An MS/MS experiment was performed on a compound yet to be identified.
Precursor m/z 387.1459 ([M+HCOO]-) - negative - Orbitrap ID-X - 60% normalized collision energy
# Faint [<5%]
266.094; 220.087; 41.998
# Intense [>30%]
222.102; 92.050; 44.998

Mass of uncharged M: 342.1481. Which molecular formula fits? C21H18N4O. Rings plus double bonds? 15. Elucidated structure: Cc1ccn2cc(-c3cccc(NC(=O)Nc4ccccc4)c3)nc2c1.
